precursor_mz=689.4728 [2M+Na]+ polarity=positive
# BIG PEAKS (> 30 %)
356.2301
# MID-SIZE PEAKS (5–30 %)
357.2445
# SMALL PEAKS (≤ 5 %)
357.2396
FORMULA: C19H31N3O2
PRECURSOR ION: C38H62N6NaO4+
FRAGMENTS: 356.2301 C19H31N3NaO2+
INSTRUMENT: Bruker timsTOF Pro 2
COLLISION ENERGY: 40 eV
CCS: 283.4
